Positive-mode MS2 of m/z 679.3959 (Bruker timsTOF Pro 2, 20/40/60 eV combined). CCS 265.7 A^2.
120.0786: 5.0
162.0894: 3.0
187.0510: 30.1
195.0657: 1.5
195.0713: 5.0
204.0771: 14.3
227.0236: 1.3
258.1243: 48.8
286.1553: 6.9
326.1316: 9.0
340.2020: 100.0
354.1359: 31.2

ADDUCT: [2M+H]+
FORMULA: C20H25N3O2
FRAGMENTS: 340.2020 C20H26N3O2+; 286.1553 C16H20N3O2+; 258.1243 C14H16N3O2+; 204.0771 C10H10N3O2+; 187.0510 C10H7N2O2+
RDBE: 10
SMILES: Cc1nnc(-c2cccc(C(=O)N(CC3CC3)C3CCCCC3)c2)o1
